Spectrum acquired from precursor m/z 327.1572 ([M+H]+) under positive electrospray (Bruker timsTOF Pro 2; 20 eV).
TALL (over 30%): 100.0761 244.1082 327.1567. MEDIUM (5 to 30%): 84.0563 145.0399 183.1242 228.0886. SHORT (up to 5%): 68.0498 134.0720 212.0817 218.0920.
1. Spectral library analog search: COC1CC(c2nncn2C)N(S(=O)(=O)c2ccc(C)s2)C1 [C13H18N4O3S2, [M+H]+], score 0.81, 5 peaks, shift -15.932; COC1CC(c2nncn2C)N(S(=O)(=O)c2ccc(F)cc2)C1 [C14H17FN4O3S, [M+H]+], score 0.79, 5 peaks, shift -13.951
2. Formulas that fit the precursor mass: C8H20ClFN10O (+1.6 ppm), C16H18N6O2 (+2.5 ppm), C10H23ClN6O4 (+9.2 ppm); 49 CHNOPSFCl formulas within 10 ppm
3. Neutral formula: C16H18N6O2
4. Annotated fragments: 244.1082 C13H14N3O2+; 183.1242 C8H15N4O+; 145.0399 C8H5N2O+; 100.0761 C5H10NO+; 84.0563 C3H6N3+
5. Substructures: amide, methoxy, benzene ring, pyrrolidine, pyrazole
6. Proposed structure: COC1CC(c2nncn2C)N(C(=O)c2n[nH]c3ccccc23)C1
